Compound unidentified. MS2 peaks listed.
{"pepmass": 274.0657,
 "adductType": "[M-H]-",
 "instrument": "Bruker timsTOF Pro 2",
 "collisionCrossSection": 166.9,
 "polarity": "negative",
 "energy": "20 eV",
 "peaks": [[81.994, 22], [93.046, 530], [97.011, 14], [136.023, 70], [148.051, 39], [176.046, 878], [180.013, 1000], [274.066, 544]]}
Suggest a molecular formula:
C13H13N3O2S
Molecular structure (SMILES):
Cc1ccc(C(=O)NCC(=O)Nc2ccncc2)s1
